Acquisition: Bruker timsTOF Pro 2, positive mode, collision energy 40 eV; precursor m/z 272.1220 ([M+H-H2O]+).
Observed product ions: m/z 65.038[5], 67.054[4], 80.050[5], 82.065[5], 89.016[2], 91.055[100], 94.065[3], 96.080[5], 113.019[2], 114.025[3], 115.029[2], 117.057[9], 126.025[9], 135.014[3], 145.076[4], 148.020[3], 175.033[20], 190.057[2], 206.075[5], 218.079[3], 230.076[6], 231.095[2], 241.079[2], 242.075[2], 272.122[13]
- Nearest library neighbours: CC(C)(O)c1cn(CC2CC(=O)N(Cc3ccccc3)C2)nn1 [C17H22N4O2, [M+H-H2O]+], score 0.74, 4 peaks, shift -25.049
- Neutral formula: C15H19N3OS
- Best-matching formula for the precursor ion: C15H18N3S+
- Which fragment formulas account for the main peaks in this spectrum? 175.033 C9H7N2S+, 126.025 C5H6N2S+, 91.055 C7H7+
- State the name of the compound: 2-[(5-benzyl-1,3,4-thiadiazol-2-yl)(methyl)amino]-1-cyclopropylethan-1-ol
- Tentative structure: CN(CC(O)C1CC1)c1nnc(Cc2ccccc2)s1
